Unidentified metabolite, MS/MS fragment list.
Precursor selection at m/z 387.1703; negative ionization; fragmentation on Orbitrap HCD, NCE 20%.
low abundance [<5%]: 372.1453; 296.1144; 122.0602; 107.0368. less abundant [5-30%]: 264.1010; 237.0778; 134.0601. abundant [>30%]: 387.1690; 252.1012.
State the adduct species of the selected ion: [M-H]-. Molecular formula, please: C24H24N2O3. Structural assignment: COc1ccc(NC(=O)C(Cc2ccccc2)NC(=O)c2ccc(C)cc2)cc1.
